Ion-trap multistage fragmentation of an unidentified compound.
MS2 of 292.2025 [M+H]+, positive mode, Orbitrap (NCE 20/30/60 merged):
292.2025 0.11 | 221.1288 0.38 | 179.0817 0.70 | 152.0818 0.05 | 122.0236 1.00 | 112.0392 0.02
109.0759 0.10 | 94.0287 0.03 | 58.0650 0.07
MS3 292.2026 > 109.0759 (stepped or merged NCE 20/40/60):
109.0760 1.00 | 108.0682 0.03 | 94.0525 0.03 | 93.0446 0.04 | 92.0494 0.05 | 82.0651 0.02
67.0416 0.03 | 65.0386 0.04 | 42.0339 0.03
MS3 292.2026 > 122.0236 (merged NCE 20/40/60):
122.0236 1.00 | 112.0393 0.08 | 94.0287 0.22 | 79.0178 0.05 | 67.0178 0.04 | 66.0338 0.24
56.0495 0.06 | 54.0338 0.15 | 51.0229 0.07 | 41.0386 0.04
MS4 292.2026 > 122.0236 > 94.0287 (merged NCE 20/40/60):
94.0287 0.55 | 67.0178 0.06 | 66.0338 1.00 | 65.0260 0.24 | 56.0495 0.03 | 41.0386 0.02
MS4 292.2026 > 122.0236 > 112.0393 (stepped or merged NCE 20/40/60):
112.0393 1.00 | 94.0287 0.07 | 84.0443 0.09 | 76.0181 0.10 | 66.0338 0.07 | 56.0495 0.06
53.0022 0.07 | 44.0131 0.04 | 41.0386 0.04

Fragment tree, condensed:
C16H26N3O2+ -(C10H17NO2)-> C6H9N2+
C16H26N3O2+ -(C10H22N2)-> C6H4NO2+ -(CO)-> C5H4NO+
formula	C16H25N3O2
smiles	CC(C)Oc1ccc(C(=O)NCC(C)N(C)C2CC2)cn1
